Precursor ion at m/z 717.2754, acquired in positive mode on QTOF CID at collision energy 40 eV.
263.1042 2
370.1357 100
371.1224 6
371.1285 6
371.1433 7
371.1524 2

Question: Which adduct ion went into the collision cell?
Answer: [2M+Na]+
Question: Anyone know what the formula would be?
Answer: C18H19F2N3O2
Question: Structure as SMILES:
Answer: n1oc(C2CCN(C(=O)C3CC3c3cccc(F)c3F)CC2)nc1C
Question: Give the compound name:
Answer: 1-[2-(2,3-difluorophenyl)cyclopropanecarbonyl]-4-(3-methyl-1,2,4-oxadiazol-5-yl)piperidine
